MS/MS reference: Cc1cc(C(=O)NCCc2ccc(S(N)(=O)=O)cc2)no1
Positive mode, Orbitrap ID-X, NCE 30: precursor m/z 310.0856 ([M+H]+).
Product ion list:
103.054 (88), 114.012 (23), 121.064 (219), 130.065 (59), 131.060 (541), 146.038 (31), 167.016 (999), 172.076 (103), 174.066 (47), 184.043 (36)
